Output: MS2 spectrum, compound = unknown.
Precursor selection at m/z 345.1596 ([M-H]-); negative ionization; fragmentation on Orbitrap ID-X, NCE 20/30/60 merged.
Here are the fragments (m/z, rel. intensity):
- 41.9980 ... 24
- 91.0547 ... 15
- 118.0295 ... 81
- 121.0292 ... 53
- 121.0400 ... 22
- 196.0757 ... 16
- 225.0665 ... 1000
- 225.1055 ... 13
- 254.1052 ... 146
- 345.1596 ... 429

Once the [M-H]- adduct is accounted for, M = 345.1596 + 1.0073 = 346.1669 Da.
5 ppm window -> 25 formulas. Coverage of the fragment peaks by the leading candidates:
C12H20F2N8O2 -2.5 ppm, 99%
C22H22N2O2 -3.6 ppm, 99%
C13H24FN6O2P -3.9 ppm, 99%
C14H24ClFN6O -4.4 ppm, 94%
Equal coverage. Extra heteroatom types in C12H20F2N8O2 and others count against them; C22H22N2O2 stands (-3.6 ppm, RDBE 13).
Given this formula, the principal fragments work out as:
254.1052 C15H14N2O2-, loss of C7H7
225.0665 C13H9N2O2-, loss of C9H12
118.0295 C7H4NO-, loss of C15H17NO
Fragment-to-structure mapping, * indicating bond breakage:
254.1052 *C(NC(=O)c1ccncc1)c1ccc(OCC)cc1
225.0665 *Oc1ccc(C(*)NC(=O)c2ccncc2)cc1
All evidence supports C22H22N2O2 with the connectivity CCOc1ccc(C(Cc2ccccc2)NC(=O)c2ccncc2)cc1.
